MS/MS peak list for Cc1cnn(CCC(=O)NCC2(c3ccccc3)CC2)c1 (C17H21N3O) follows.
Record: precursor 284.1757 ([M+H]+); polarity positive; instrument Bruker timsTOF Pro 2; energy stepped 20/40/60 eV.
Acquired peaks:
m/z       I         label
=============================
137.0715  100       C7H9N2O+
148.1126  86        C10H14N+
91.0545   70        C7H7+
83.0607   69        C4H7N2+
202.1233  60        C13H16NO+
131.0861  56        C10H11+
103.0546  42        C8H7+
284.1765  20        C17H22N3O+
116.0622  14        C9H8+
77.0388   10        C6H5+
CCS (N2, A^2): 170.2
